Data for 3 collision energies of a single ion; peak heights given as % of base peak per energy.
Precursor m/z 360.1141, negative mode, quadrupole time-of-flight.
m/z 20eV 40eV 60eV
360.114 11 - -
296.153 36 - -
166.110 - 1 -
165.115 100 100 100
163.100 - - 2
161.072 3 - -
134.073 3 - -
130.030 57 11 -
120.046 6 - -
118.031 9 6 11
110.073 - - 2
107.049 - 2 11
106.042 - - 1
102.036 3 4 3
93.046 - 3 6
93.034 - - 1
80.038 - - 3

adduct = [M-H]-
fragments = 165.115 C8H13N4-, 130.030 C8H4NO-, 118.031 C7H4NO-
formula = C16H19N5O3S
smiles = c1(C2CN(S(=O)(=O)Cc3noc4ccccc34)CCN2C)ncc[nH]1
